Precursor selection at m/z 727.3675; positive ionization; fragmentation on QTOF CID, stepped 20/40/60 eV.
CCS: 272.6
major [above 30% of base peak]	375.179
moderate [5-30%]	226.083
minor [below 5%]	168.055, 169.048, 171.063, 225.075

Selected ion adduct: [2M+Na]+. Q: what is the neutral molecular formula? C20H24N4O2. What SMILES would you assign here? O(c1cccc(C(C)(C)C)c1)C(C)C(=O)NCc1nnc2ccccn12.
